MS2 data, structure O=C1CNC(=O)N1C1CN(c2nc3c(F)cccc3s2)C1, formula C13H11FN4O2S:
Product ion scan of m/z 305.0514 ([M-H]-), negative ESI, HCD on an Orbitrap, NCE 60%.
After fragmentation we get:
large: 41.9980, 99.0194, 166.0125, 167.0076, 193.0232. medium: 83.0245, 125.0349, 166.0000.
